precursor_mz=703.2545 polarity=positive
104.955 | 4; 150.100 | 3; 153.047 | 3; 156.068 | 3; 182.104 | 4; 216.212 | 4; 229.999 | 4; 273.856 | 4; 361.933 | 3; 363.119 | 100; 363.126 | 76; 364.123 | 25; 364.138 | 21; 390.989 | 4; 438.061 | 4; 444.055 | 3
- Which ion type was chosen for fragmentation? [2M+Na]+
- Which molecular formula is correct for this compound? C18H17FN4O2
- In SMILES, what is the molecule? CNC(=O)c1cc(NC(=O)c2ccc3c(c2)nc(C)n3C)ccc1F
- Which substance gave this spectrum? N-[4-fluoro-3-(methylcarbamoyl)phenyl]-1,2-dimethyl-1H-1,3-benzodiazole-5-carboxamide
- Instrument: Bruker timsTOF Pro 2
- CE: stepped 20/40/60 eV
- Collision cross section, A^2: 260.2
